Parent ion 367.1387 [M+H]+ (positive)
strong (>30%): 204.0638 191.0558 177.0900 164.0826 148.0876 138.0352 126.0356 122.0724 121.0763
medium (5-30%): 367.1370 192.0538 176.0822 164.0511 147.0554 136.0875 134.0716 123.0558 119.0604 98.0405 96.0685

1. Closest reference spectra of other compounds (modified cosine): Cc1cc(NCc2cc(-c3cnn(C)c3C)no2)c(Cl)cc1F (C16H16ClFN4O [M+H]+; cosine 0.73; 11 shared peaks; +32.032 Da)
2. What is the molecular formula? C17H17F3N4O2
3. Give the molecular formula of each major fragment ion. 204.0638 C9H9F3NO+; 138.0352 C7H5FNO+; 96.0685 C5H8N2+
4. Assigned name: 2-(2,2-difluoroethoxy)-N-{[3-(1,5-dimethyl-1H-pyrazol-4-yl)-1,2-oxazol-5-yl]methyl}-4-fluoroaniline
5. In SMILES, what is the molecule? c1(C)c(-c2cc(CNc3ccc(F)cc3OCC(F)F)on2)cnn1C
6. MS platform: Bruker timsTOF Pro 2
7. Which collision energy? 40 eV
8. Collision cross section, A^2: 188.9
